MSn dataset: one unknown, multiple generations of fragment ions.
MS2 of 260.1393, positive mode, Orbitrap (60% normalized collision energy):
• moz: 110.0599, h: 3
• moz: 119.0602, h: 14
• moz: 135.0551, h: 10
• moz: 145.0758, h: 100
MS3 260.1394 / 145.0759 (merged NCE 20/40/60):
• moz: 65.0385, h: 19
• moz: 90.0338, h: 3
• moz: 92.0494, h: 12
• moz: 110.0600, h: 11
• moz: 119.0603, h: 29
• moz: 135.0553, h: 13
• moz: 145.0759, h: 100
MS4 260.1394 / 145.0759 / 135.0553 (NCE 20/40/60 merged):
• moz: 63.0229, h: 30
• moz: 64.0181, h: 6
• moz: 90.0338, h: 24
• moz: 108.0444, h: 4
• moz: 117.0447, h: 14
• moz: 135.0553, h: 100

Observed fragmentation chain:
C14H18N3O2+, minus C5H9NO2 gives C9H9N2+
ADDUCT: [M+H]+
FORMULA: C14H17N3O2
SMILES: Cc1cccc2nc(CNC(=O)C3CCOC3)cn12
